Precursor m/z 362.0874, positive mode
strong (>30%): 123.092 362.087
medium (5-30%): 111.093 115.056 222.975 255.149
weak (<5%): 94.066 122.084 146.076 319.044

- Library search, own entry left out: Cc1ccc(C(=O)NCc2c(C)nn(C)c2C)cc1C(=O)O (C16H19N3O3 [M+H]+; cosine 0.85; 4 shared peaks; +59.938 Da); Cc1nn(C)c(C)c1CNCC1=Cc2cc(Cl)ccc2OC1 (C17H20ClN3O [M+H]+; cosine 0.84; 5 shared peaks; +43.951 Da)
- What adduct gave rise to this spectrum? [M+H]+
- Formula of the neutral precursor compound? C17H20BrN3O
- Assign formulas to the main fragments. 222.975 C10H8BrO+, 123.092 C7H11N2+, 115.056 C9H7+, 111.093 C6H11N2+
- Double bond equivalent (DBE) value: 9
- Structural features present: secondary amine; benzene ring; pyrazole; aryl bromide
- In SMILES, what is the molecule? Cc1nn(C)c(C)c1CNCC1=Cc2cc(Br)ccc2OC1
- Instrument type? Bruker timsTOF Pro 2
- Which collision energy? 20/40/60 eV combined
- CCS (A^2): 170.9
